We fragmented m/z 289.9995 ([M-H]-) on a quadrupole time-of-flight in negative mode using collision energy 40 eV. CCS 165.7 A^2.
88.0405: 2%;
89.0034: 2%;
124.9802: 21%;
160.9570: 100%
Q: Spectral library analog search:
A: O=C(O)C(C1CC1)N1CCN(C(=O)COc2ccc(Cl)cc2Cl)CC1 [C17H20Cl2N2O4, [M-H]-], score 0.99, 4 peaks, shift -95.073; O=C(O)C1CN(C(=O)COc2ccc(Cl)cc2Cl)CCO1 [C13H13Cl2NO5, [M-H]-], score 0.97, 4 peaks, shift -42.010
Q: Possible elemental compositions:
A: C11H11Cl2NO4 (+0.9 ppm), C8H13ClF2NO2PS (+2.3 ppm), C6H11ClFN3O5S (-8.3 ppm); 53 CHNOPSFCl formulas within 10 ppm
Q: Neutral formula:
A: C11H11Cl2NO4
Q: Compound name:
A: 2-[2-(2,4-dichlorophenoxy)acetamido]propanoic acid
Q: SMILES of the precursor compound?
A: CC(NC(=O)COc1ccc(Cl)cc1Cl)C(=O)O
